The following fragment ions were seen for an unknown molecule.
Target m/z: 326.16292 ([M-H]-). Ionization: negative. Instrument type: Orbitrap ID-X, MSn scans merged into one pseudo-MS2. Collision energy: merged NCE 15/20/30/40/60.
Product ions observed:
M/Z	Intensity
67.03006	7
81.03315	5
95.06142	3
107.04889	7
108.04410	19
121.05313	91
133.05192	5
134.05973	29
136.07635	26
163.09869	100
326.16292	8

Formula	C17H21N5O2
Smiles	COc1ccc(C)cc1NC(=O)Nc1cnc(N2CCCC2)nc1
